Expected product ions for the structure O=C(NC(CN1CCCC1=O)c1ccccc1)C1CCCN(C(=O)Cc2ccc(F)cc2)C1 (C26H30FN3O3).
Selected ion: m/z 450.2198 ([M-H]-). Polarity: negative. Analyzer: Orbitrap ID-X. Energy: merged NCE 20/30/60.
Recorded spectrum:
57.0341/3
83.0499/2
84.0450/30
118.0659/4
126.0920/5
135.0250/4
229.1343/13
314.1876/100
450.2203/7
